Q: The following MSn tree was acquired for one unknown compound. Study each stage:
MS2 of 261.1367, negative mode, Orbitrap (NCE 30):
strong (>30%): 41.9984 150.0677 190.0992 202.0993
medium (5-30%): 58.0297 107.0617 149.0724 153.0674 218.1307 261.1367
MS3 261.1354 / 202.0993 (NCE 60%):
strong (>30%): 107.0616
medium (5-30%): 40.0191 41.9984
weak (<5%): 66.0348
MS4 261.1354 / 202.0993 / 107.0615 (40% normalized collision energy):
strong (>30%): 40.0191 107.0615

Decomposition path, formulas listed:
C13H17N4O2-, minus C2H5NO gives C11H12N3O-, minus C5H5NO gives C6H7N2-
1. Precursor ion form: [M-H]-
2. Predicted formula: C13H18N4O2
3. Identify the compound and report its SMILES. Cc1ncc(C(=O)NC2(CC(N)=O)CCC2)c(C)n1
